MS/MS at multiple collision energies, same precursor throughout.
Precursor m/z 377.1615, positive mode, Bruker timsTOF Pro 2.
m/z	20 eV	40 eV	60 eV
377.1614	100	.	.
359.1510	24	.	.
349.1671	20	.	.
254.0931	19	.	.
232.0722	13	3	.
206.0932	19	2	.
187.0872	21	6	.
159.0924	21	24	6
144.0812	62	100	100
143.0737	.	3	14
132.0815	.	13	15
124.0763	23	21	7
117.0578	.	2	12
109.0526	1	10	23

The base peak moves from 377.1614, C21H21N4O3+, at the lowest energy to 144.0812, C10H10N+, at the highest.
{"adduct": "[M+H]+", "fragments": "359.1510 C21H19N4O2+, 349.1671 C20H21N4O2+, 254.0931 C14H12N3O2+, 232.0722 C11H10N3O3+, 206.0932 C10H12N3O2+, 144.0812 C10H10N+, 143.0737 C10H9N+, 132.0815 C9H10N+", "formula": "C21H20N4O3", "smiles": "n1oc(Cc2cn(C)c3ccccc23)nc1CC(=O)Nc1ccccc1OC"}
